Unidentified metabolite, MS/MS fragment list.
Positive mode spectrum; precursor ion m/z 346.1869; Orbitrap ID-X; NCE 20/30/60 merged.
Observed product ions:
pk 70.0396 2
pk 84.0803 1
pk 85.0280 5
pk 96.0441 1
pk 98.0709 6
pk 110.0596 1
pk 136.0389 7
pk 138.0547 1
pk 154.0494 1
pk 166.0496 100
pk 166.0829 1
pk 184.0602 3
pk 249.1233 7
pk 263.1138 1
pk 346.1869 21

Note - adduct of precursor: [M+H]+. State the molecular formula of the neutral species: C17H23N5O3. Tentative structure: c1(C2CCCCN2C(=O)c2ccc(OC)nc2OC)nncn1CC. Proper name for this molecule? 3-[2-(4-ETHYL-4H-1,2,4-TRIAZOL-3-YL)PIPERIDINE-1-CARBONYL]-2,6-DIMETHOXYPYRIDINE.
